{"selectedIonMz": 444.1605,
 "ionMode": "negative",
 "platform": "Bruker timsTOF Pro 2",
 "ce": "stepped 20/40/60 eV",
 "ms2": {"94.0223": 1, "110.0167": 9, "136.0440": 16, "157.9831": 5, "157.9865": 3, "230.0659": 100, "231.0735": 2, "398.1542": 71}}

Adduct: [M+HCOO]-
Candidate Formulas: C18H26FN3O4S (-1.3 ppm), C21H25F4NS (-5.2 ppm), C12H25N5O10 (+5.4 ppm); 106 CHNOPSFCl formulas within 10 ppm
Formula: C18H26FN3O4S
Fragments: 398.1542 C18H25FN3O4S-, 230.0659 C10H13FNO2S-, 136.0440 C4H10NO2S-
Name: 5-(diethylsulfamoyl)-2-fluoro-N-[3-oxo-3-(pyrrolidin-1-yl)propyl]benzamide
Smiles: CCN(CC)S(=O)(=O)c1ccc(F)c(C(=O)NCCC(=O)N2CCCC2)c1
